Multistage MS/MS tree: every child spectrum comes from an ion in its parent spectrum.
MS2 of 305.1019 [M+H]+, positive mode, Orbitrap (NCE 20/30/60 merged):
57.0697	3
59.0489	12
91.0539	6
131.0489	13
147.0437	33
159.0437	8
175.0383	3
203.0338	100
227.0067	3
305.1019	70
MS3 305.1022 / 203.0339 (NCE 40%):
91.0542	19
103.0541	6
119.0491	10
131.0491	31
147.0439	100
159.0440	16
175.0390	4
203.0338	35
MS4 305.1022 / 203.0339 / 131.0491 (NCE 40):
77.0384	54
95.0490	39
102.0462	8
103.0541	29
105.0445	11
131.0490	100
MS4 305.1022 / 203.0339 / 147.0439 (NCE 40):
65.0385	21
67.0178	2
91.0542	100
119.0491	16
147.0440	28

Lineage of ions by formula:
C16H17O6+, minus C5H10O2 gives C11H7O4+, minus C2O2 gives C9H7O2+
formula: C16H16O6
class: Phenylpropanoids and polyketides > Coumarins and derivatives
np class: Shikimates and Phenylpropanoids / Coumarins
smiles: CC(C)(O)C(O)COc1c2ccoc2cc2oc(=O)ccc12
name: Oxypeucedanin
